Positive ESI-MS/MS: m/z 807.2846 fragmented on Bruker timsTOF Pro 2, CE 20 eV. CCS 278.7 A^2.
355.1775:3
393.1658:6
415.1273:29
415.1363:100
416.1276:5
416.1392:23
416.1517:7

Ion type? [2M+Na]+
Formula: C19H19F3N4O2
Parent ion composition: C38H38F6N8NaO4+
